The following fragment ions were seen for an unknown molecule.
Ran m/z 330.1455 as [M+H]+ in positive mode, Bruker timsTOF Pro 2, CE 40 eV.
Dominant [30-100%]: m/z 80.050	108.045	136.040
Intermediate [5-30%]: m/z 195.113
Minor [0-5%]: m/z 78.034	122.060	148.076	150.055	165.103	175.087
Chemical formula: C17H19N3O4
Canonical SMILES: c1cc(C2OCCC2NC(=O)Cn2ccccc2=O)cnc1OC
